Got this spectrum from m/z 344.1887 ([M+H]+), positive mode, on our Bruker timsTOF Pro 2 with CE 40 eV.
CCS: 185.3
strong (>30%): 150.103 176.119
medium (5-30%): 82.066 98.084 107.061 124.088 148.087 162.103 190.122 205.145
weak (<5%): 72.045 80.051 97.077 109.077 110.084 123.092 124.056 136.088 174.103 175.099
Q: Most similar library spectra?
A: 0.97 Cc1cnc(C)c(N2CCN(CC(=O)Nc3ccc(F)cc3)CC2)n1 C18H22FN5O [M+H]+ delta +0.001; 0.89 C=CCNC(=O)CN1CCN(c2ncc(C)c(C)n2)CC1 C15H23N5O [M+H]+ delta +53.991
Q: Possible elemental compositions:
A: C15H23F2N5O2 (-1.6 ppm), C18H22FN5O (+1.7 ppm), C15H26FN5OS (-8.1 ppm); 36 CHNOPSFCl formulas within 10 ppm
Q: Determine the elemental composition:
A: C18H22FN5O
Q: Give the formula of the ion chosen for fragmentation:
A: C18H23FN5O+
Q: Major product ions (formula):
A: 148.087 C8H10N3+, 124.056 C7H7FN+, 107.061 C6H7N2+, 98.084 C5H10N2+, 82.066 C5H8N+
Q: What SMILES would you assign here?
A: N(C(=O)CN1CCN(c2nc(C)cnc2C)CC1)c1ccccc1F
